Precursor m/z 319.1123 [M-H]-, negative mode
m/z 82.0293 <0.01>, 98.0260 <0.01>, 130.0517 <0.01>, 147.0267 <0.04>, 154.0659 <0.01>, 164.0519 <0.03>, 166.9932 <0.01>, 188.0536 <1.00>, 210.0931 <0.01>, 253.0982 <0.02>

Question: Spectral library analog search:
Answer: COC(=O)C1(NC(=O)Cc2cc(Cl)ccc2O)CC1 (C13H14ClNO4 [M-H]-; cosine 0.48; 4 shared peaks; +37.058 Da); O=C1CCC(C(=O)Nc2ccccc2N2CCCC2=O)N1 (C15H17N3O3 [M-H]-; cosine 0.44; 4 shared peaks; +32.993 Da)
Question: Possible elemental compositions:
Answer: C16H20N2O3S (+0.4 ppm), C13H21FN2O4S (-3.2 ppm), C9H17FN8O2S (+5.2 ppm), C16H17FN2O4 (+7.3 ppm); 56 CHNOPSFCl formulas within 10 ppm
Question: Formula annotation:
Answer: C16H20N2O3S
Question: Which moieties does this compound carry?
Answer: amide; alcohol; benzene ring; thiazole
Question: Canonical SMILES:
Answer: O=C(NC(CO)CCO)c1csc(CCc2ccccc2)n1
Question: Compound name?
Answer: N-[(2R)-1,4-dihydroxybutan-2-yl]-2-(2-phenylethyl)-1,3-thiazole-4-carboxamide
Question: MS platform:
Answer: Bruker timsTOF Pro 2
Question: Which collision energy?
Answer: 40 eV
Question: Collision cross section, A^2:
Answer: 180.5
